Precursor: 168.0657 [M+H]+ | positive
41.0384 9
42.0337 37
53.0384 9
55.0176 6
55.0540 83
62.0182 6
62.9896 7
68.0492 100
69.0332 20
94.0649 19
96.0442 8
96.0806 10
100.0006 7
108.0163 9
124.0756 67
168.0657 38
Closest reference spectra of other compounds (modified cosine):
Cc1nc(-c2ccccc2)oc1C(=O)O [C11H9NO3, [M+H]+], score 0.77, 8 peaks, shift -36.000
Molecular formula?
C8H9NO3
Assign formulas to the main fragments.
124.0756 C7H10NO+, 96.0806 C6H10N+, 96.0442 C5H6NO+, 94.0649 C6H8N+, 68.0492 C4H6N+, 41.0384 C3H5+
Predicted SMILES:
Cc1nc(C2CC2)oc1C(=O)O
Instrument:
Orbitrap ID-X
Which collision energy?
NCE 45
